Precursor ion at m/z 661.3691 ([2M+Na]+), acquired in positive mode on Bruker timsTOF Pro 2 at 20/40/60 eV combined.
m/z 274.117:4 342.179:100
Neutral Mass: 319.1896
Formula: C17H25N3O3
Smiles: CN(CC(N)=O)CC(=O)NCc1ccccc1OC1CCCC1
